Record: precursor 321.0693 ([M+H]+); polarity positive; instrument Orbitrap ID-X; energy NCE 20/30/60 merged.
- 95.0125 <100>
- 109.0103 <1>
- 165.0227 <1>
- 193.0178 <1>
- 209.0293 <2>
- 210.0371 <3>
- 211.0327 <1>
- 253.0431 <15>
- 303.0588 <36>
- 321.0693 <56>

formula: C18H12N2O2S
smiles: O=C(Nc1ccccc1-c1nc2ccccc2s1)c1ccco1
